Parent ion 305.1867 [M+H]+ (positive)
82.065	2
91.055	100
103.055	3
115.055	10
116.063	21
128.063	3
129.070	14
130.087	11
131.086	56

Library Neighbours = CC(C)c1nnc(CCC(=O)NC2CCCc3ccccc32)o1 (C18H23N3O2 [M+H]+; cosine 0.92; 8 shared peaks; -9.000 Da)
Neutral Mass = 304.1787
Formula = C17H24N2O3
Fragments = 131.086 C10H11+; 116.063 C9H8+; 91.055 C7H7+
Smiles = O=C(CN1CC(O)CC1CO)NC1CCCc2ccccc21
Name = 2-[4-hydroxy-2-(hydroxymethyl)pyrrolidin-1-yl]-N-(1,2,3,4-tetrahydronaphthalen-1-yl)acetamide
Instrument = Bruker timsTOF Pro 2
Collision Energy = 60 eV
Ccs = 177.7
